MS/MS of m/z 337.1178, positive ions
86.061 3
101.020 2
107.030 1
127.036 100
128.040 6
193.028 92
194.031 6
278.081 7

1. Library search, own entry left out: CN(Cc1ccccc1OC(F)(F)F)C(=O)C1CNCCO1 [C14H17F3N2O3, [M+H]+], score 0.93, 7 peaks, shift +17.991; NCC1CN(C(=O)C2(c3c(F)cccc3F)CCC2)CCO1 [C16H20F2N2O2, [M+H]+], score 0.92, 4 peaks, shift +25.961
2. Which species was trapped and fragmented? [M+H]+
3. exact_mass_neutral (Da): 336.1097
4. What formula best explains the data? C14H16F4N2O3
5. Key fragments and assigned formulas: 278.081 C12H12F4NO2+; 193.028 C8H5F4O+
6. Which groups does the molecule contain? amide; tertiary amine; benzene ring; morpholine; trifluoromethyl; aryl fluoride
7. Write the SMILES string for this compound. CNC(=O)C1CN(Cc2c(F)cccc2OC(F)(F)F)CCO1
8. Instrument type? Bruker timsTOF Pro 2
9. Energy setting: 40 eV
10. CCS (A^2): 166.9
